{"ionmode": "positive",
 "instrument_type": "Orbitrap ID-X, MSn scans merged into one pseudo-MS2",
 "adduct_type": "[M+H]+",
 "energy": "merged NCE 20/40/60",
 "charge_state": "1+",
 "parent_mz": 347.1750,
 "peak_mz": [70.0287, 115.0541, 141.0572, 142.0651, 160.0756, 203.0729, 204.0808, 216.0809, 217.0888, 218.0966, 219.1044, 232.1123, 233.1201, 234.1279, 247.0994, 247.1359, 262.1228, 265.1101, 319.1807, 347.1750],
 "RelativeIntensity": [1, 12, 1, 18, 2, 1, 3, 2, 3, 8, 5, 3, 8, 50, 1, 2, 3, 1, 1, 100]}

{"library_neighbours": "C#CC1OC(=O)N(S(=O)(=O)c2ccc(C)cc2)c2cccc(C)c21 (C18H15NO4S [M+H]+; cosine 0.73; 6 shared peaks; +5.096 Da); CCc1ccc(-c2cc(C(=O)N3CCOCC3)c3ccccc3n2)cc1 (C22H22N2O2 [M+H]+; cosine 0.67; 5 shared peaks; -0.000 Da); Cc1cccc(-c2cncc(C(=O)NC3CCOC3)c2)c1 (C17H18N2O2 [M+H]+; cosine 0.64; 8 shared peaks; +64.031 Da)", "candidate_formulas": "C22H22N2O2 (-1.2 ppm), C16H27ClF4O (-2.7 ppm), C17H25F3N2S (-3.8 ppm); 25 CHNOPSFCl formulas within 5 ppm", "formula": "C22H22N2O2", "smiles": "Cc1ccc(-c2cc(C(=O)N3CCOCC3)c3cccc(C)c3n2)cc1"}
